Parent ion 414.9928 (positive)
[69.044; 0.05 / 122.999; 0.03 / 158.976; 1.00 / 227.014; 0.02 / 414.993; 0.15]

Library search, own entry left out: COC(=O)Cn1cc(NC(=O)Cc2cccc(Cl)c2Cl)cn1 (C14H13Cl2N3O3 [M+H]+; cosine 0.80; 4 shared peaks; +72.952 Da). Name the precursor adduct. [M+H]+. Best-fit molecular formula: C18H14Cl4N2O. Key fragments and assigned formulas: 158.976 C7H5Cl2+; 69.044 C3H5N2+. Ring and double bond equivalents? 11. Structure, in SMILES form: c1(C(Cn2ccnc2)OCc2ccc(Cl)cc2Cl)ccc(Cl)cc1Cl. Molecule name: Miconazole. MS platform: Orbitrap ID-X. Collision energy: merged NCE 20/45/60.
